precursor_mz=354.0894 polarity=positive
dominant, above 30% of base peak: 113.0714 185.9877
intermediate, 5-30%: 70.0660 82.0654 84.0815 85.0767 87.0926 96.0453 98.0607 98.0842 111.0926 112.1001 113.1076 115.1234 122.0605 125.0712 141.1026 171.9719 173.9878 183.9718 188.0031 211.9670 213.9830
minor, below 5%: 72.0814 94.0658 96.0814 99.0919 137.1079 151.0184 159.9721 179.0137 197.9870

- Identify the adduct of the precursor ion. [M+H]+
- How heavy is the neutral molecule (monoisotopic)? 353.0810
- Give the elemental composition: C15H17Cl2N5O
- What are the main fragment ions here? 141.1026 C7H13N2O+, 122.0605 C7H8NO+, 115.1234 C6H15N2+, 113.1076 C6H13N2+, 113.0714 C5H9N2O+, 112.1001 C6H12N2+, 98.0842 C5H10N2+, 98.0607 C5H8NO+
- Tentative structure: c1(-n2nncc2C(=O)N2CCCN(C)CC2)c(Cl)cccc1Cl
- MS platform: Bruker timsTOF Pro 2
- Collision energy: 40 eV
- Collision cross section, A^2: 174.3
